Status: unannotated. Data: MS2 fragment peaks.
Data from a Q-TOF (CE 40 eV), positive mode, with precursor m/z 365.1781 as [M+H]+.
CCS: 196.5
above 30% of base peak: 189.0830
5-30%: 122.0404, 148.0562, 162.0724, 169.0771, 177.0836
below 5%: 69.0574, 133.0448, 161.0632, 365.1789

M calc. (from [M+H]+): 365.1781 - 1.0073 = 364.1708 Da
66 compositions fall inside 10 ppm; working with C21H21FN4O (+2.4 ppm; RDBE 13).
Fragment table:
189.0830 C11H10FN2+, loss of C10H12N2O
177.0836 C10H10FN2+, loss of C11H12N2O
69.0574 C4H7N+, loss of C17H15FN3O
Substructure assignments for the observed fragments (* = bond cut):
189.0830 *Cc1cn(-c2ccccc2F)nc1C
177.0836 *c1cn(-c2ccccc2F)nc1C
Assigned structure Cc1nn(-c2ccccc2F)cc1CNc1ccc2c(c1)CCCC(=O)N2; molecular formula C21H21FN4O.
